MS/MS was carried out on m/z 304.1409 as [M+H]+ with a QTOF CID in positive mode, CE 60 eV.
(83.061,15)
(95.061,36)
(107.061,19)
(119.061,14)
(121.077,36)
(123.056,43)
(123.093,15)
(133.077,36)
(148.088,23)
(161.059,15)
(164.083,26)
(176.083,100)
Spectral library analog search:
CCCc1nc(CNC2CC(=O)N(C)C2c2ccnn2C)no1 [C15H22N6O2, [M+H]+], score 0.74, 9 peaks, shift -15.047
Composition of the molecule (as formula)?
C14H17N5O3
Main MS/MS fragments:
176.083 C9H10N3O+, 133.077 C8H9N2+, 123.056 C6H7N2O+, 121.077 C7H9N2+, 95.061 C5H7N2+
Determine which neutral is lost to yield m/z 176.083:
C5H8N2O2
Candidate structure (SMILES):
COc1cc(C(=O)NC2CCOC2c2nccn2C)ncn1
Which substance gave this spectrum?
rac-6-methoxy-N-[(2R,3R)-2-(1-methyl-1H-imidazol-2-yl)oxolan-3-yl]pyrimidine-4-carboxamide
